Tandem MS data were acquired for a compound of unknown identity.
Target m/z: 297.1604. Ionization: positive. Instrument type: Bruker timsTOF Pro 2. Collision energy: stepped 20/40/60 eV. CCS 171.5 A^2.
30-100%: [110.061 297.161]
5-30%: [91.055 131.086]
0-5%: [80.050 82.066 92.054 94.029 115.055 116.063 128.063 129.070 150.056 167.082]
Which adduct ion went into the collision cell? [M+H]+
What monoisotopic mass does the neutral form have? 296.1525
What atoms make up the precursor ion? C18H21N2O2+
Peak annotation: 131.086 C10H11+, 129.070 C10H9+, 116.063 C9H8+, 110.061 C6H8NO+, 91.055 C7H7+
Which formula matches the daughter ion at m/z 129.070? C10H9+
What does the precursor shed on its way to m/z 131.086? C8H10N2O2
Any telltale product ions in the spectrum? 91.055 = benzyl/tropylium
So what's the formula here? C18H20N2O2
Anyone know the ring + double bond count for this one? 10
Which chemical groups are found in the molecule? amide; benzene ring; pyridine
Candidate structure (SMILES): Cc1ccc(OCC(=O)NC(c2ccccc2)C2CC2)cn1
